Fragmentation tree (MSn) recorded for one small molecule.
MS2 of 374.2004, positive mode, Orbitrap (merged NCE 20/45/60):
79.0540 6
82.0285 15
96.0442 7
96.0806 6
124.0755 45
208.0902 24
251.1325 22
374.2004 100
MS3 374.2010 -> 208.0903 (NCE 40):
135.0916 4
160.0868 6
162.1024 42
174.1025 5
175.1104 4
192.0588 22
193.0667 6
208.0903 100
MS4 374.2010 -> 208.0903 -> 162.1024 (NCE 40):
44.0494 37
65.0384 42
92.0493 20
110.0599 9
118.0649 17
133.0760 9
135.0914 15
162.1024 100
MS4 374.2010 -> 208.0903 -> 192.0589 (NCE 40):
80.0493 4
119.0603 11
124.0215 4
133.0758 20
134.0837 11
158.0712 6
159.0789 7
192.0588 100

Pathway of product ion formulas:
C19H28N5OS+ -(C9H14N2O)-> C10H14N3S+ -(CH2S)-> C9H12N3+
C19H28N5OS+ -(C9H14N2O)-> C10H14N3S+ -(CH4)-> C9H10N3S+
{"adduct": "[M+H]+", "formula": "C19H27N5OS", "smiles": "CSc1nc(C2CC2)cc(N2CCN(Cc3ncoc3C(C)C)CC2)n1"}
